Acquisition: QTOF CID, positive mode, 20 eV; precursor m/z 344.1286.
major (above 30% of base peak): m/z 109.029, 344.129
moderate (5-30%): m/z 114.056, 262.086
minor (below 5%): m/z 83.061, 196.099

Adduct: [M+H]+
Formula: C14H21N3O5S
Smiles: Cc1ccoc1C(=O)N1CCN(S(=O)(=O)N2CCOCC2)CC1
